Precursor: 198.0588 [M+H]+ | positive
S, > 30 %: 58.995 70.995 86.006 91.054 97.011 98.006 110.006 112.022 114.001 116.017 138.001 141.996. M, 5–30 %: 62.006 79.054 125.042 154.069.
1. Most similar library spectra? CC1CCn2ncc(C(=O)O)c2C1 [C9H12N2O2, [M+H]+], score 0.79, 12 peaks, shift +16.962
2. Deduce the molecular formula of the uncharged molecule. C9H11NO2S
3. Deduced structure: s1cnc(C2CCCC2)c1C(=O)O
4. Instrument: Orbitrap ID-X
5. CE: 60% (normalized)
